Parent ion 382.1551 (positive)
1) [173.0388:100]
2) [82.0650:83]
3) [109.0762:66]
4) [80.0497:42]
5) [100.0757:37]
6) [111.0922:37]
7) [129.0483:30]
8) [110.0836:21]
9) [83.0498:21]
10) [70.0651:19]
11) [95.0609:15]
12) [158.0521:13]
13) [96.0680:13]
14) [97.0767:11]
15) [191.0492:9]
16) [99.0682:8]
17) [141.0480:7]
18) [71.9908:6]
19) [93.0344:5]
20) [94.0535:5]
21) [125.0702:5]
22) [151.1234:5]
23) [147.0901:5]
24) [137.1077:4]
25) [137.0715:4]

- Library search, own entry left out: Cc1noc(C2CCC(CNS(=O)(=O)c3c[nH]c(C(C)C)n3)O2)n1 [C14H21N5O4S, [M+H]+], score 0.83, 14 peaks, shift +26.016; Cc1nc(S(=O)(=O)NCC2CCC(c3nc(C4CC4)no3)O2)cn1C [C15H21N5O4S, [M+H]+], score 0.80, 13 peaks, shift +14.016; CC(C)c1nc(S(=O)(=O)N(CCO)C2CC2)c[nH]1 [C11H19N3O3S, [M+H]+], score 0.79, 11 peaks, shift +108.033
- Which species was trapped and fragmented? [M+H]+
- Molecular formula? C16H23N5O4S
- For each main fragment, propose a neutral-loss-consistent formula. 109.0762 C6H9N2+, 82.0650 C5H8N+, 80.0497 C5H6N+
- Structure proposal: CC(C)c1nc(S(=O)(=O)NCC2CCC(c3nc(C4CC4)no3)O2)c[nH]1
- Instrument: Bruker timsTOF Pro 2
- Collision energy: 60 eV
- Collision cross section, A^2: 184.8
